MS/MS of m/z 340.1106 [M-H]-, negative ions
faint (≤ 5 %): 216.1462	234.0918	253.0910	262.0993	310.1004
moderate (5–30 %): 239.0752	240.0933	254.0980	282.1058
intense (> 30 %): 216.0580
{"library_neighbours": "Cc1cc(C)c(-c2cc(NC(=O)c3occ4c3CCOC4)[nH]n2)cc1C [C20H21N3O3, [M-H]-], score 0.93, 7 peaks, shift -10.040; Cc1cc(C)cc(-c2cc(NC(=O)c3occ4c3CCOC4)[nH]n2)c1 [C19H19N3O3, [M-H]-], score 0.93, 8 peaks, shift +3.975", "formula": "C18H16FN3O3", "fragments": "282.1058 C16H13FN3O-, 240.0933 C14H11FN3-, 216.0580 C11H7FN3O-", "smiles": "c1c(-c2cc(C)ccc2F)n[nH]c1NC(=O)c1occ2c1CCOC2", "instrument": "Bruker timsTOF Pro 2", "collision_energy": "40 eV", "ccs": "187.0"}
